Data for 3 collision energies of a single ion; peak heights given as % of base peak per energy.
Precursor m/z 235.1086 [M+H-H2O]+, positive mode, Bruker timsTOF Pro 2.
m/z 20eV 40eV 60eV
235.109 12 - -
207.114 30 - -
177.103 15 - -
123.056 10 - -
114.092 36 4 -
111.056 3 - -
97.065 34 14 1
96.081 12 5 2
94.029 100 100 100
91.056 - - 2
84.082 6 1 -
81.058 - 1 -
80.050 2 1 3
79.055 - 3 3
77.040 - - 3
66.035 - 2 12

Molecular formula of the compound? C12H16N2O4. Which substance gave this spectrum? 4-{[(1H-pyrrol-2-yl)formamido]methyl}oxane-4-carboxylic acid. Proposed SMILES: O=C(NCC1(C(=O)O)CCOCC1)c1ccc[nH]1.
